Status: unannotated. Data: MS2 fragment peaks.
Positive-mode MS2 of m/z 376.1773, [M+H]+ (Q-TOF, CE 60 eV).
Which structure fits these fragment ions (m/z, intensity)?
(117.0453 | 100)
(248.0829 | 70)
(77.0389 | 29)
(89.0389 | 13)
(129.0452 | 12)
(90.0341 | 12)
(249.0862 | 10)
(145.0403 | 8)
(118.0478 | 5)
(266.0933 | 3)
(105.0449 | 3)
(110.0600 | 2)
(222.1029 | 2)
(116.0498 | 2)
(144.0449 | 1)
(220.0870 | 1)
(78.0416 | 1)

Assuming [M+H]+, what neutral mass results? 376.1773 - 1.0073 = 375.1700 Da.
Elemental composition C21H21N5O2 (+1.3 ppm, RDBE 14), picked from 70 formulas within 10 ppm.
Fragment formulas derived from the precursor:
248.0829 C15H10N3O+, loss of C6H12N2O
129.0452 C8H5N2+, loss of C13H17N3O2
117.0453 C7H5N2+, loss of C14H17N3O2
90.0341 C6H4N+, loss of C15H18N4O2
77.0389 C6H5+, loss of C15H17N5O2; phenyl
Substructures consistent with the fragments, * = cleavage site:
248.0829 *C(=O)c1nc(-c2ccccc2)n(-c2ccccc2)n1
The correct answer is 1-(1,5-diphenyl-1H-1,2,4-triazole-3-carbonyl)piperidine-2-carboxamide, C21H21N5O2, SMILES NC(=O)C1CCCCN1C(=O)c1nc(-c2ccccc2)n(-c2ccccc2)n1.
